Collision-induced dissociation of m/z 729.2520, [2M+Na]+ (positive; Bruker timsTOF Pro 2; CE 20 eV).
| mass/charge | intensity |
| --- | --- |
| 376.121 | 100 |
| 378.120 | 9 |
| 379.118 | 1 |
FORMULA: C18H19N5OS
